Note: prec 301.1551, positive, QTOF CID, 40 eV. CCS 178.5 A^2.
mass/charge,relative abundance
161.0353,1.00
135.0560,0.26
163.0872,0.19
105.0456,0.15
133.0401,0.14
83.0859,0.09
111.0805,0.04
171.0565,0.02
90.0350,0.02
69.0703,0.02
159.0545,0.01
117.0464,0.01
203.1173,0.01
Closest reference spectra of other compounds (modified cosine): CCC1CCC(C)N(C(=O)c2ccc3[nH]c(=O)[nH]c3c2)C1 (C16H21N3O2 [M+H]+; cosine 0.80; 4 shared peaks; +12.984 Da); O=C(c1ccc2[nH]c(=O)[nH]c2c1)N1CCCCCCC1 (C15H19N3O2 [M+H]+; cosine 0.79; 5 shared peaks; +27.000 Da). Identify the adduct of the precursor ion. [M+H-H2O]+. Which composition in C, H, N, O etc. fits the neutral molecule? C17H22N2O4. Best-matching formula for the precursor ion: C17H21N2O3+. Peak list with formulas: 163.0872 C9H11N2O+, 161.0353 C8H5N2O2+, 135.0560 C7H7N2O+. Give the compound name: 3-[(5-cyano-2-ethoxyphenyl)carbamoyl]-2,2-diethylpropanoic acid. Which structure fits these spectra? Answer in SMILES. C(C)C(CC)(CC(=O)Nc1cc(C#N)ccc1OCC)C(=O)O.
